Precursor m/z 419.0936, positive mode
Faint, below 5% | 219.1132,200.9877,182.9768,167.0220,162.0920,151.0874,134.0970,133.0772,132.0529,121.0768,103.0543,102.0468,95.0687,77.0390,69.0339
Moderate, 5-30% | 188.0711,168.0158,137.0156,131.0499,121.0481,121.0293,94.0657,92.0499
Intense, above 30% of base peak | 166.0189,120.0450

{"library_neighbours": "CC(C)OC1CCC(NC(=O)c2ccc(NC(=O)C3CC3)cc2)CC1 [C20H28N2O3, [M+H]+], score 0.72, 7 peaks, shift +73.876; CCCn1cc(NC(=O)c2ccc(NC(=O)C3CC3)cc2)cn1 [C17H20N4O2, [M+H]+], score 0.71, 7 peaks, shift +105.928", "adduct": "[M+H]+", "neutral_mass": "418.0851", "formula": "C21H20Cl2N2O3", "fragments": "188.0711 C11H10NO2+, 131.0499 C9H7O+, 120.0450 C7H6NO+, 94.0657 C6H8N+, 92.0499 C6H6N+", "rdbe": "12", "groups": "amide, alcohol, benzene ring, aryl chloride", "smiles": "CN(C(=O)c1ccc(NC(=O)C2CC2)cc1)C1c2cc(Cl)cc(Cl)c2CC1O", "instrument": "Bruker timsTOF Pro 2", "collision_energy": "60 eV", "ccs": "206.8"}
